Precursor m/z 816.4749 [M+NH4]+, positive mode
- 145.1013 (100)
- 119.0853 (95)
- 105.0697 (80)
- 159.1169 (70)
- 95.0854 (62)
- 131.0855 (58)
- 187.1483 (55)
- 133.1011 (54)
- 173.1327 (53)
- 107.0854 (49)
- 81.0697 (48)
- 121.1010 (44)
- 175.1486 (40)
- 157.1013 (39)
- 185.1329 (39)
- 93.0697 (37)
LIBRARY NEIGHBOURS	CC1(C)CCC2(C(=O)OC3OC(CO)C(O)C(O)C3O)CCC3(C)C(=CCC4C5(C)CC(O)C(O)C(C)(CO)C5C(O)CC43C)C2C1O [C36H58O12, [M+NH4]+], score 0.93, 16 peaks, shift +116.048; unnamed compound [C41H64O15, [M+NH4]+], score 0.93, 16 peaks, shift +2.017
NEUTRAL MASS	798.4402
FORMULA	C41H66O15
FRAGMENTS	159.1169 C12H15+, 145.1013 C11H13+, 119.0853 C9H11+, 105.0697 C8H9+, 95.0854 C7H11+
CLASS	Terpene glycosides
SMILES	CC1(CO)CCC2(C(=O)OC3OC(CO)C(O)C(O)C3O)CCC3(C)C(=CCC4C5(C)CC(O)C(OC6OCC(O)C(O)C6O)C(C)(CO)C5CCC43C)C2C1
INSTRUMENT	Orbitrap ID-X
COLLISION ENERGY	60% (normalized)
